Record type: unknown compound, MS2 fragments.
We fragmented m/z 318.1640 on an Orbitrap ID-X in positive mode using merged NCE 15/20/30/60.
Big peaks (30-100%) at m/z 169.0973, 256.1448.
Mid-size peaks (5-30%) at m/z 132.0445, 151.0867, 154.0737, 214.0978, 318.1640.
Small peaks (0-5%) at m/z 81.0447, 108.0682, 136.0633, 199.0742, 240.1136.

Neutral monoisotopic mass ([M+H]+): 318.1640 - 1.0073 = 317.1567 Da
Formula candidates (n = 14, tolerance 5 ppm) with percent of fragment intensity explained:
C9H25ClFN7S +0.8 ppm, 55%
C17H23N3OS +1.7 ppm, 74%
C14H24FN3O2S -1.9 ppm, 43%
C12H18F3N7 -2.7 ppm, 3%
C14H21F6N -3.5 ppm, 0%
The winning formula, C17H23N3OS, shows a +1.7 ppm deviation and RDBE 8.
Key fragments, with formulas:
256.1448 C15H18N3O+, loss of C2H6S
214.0978 C12H12N3O+, loss of C5H12S
151.0867 C8H11N2O+, loss of C9H13NS
136.0633 C7H8N2O+, loss of C10H16NS
132.0445 C8H6NO+, loss of C9H18N2S
108.0682 C6H8N2+, loss of C11H16NOS
Formula C17H23N3OS - structure CCSCc1cccc(NC(=O)c2cc(C(C)C)n(C)n2)c1.
